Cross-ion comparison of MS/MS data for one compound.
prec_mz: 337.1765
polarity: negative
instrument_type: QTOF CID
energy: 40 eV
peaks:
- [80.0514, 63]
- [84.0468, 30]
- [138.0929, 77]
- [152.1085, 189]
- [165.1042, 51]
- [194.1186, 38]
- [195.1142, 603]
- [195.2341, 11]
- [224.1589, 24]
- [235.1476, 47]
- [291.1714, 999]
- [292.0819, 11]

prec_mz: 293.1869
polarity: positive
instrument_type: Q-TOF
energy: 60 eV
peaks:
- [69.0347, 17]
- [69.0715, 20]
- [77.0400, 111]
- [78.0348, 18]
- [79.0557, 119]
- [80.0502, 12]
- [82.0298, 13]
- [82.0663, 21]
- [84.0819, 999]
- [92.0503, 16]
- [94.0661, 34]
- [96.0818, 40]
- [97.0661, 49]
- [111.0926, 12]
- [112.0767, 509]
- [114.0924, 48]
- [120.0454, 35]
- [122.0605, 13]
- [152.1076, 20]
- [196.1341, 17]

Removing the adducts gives 292.1783 from 337.1765 as [M+HCOO]-; 292.1796 from 293.1869 as [M+H]+.
1. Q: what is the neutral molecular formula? C16H24N2O3
2. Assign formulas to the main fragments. from the [M+HCOO]- precursor, 291.1714 C16H23N2O3-; 195.1142 C10H15N2O2-; 152.1085 C9H14NO-; 138.0929 C8H12NO-; 80.0514 C5H6N-
3. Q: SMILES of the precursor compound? O=C(NC1CC2CCC1O2)C1CCCN(C(=O)C2CC2)C1
4. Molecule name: 1-cyclopropanecarbonyl-N-{7-oxabicyclo[2.2.1]heptan-2-yl}piperidine-3-carboxamide
